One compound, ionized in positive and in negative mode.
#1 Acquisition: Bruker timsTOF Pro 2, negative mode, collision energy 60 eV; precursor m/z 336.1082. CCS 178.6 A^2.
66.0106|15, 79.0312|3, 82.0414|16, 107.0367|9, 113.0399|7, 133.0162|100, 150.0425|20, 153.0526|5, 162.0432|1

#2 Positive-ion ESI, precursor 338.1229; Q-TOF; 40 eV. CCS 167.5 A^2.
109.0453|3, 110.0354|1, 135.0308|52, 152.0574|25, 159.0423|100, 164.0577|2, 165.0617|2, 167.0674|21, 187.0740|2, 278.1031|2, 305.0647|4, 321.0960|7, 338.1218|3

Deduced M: 337.1155 from 336.1082 as [M-H]-; 337.1156 from 338.1229 as [M+H]+.
1. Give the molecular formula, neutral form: C15H14F3N5O
2. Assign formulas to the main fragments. from the [M-H]- precursor, 153.0526 C9H7F2-; 150.0425 C5H4N5O-; 133.0162 C5HN4O-; 113.0399 C9H5-; 107.0367 C4H3N4-
3. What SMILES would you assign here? CC(CNc1nc(=O)c2cn[nH]c2[nH]1)c1ccc(C(F)(F)F)cc1
